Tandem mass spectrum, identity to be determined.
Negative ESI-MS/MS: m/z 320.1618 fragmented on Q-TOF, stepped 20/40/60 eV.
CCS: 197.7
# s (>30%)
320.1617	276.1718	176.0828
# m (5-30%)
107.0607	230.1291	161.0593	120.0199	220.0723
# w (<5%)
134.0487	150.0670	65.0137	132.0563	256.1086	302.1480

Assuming [M-H]-, what neutral mass results? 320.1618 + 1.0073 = 321.1691 Da.
Formula: C16H23N3O4, +0.7 ppm, RDBE 7 (one of 26 candidates at 10 ppm).
Interpreting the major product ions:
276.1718 C15H22N3O2-, loss of carbon dioxide (CO2)
230.1291 C13H16N3O-, loss of C3H6O3
220.0723 C10H10N3O3-, loss of C6H12O
176.0828 C9H10N3O-, loss of C7H12O3
120.0199 C5H2N3O-, loss of C11H20O3
107.0607 C6H7N2-, loss of C10H15NO4
Identity: 1-(5-cyclopropyl-1H-pyrazole-3-amido)-3-ethoxy-2,2-dimethylcyclobutane-1-carboxylic acid, C16H23N3O4, structure CCOC1CC(NC(=O)c2cc(C3CC3)[nH]n2)(C(=O)O)C1(C)C.
